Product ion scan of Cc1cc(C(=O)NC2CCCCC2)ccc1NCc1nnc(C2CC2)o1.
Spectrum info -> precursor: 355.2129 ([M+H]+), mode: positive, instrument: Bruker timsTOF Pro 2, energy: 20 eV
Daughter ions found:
355.214 [100] (C20H27N4O2+)
245.165 [93] (C15H21N2O+)
256.109 [73] (C14H14N3O2+)
111.056 [6] (C5H7N2O+)
163.087 [5] (C9H11N2O+)
230.130 [2] (C13H16N3O+)
